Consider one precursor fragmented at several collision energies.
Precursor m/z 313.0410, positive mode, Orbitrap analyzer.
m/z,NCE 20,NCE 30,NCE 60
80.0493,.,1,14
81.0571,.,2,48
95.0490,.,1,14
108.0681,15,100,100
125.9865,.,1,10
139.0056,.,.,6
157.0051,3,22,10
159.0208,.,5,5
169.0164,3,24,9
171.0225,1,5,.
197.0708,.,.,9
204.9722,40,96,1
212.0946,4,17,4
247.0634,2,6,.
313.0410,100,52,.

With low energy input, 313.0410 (C13H14ClN2O3S+) is the prominent product ion; with high energy input, 108.0681 (C6H8N2+) is.
- Which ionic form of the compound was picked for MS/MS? [M+H]+
- Suggest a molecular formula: C13H13ClN2O3S
- Enter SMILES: COc1cc(S(=O)(=O)Nc2cccc(C)n2)ccc1Cl
